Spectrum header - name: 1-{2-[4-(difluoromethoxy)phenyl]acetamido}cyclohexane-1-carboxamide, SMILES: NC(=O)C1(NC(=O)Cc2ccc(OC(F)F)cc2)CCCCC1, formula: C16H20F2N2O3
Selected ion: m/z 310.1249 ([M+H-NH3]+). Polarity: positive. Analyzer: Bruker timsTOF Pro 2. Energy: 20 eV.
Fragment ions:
MEDIUM [5-30%]: [157.0463 [C8H7F2O+]]
STRONG [>30%]: [98.0971 [C6H12N+] 282.1310 [C15H18F2NO2+]]
